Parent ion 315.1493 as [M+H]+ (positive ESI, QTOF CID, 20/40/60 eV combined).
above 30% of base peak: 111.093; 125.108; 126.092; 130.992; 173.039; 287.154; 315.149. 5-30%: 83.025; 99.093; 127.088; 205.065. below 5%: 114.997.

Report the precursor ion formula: C13H23N4O3S+. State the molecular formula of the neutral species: C13H22N4O3S. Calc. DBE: 5. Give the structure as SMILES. CC(C)n1cc(S(=O)(=O)N2CCN(C)C(=O)C2(C)C)cn1.
